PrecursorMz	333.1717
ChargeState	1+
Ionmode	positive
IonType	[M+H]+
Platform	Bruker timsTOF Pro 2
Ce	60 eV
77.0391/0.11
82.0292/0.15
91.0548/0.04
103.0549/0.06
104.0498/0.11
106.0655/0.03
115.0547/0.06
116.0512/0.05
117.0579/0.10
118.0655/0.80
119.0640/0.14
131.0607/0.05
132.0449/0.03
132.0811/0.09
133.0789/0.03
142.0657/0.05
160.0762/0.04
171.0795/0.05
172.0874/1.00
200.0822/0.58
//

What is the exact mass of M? 332.1637. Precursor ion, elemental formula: C20H21N4O+. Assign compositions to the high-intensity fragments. 200.0822 C11H10N3O+; 172.0874 C10H10N3+; 118.0655 C8H8N+. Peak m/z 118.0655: C8H8N+. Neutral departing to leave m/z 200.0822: C9H11N. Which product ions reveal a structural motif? 77.0391 = phenyl. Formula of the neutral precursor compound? C20H20N4O. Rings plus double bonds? 13. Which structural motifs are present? amide; benzene ring. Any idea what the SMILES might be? CC1Cc2ccccc2N1C(=O)Cc1nnc(-c2ccccc2)n1C.
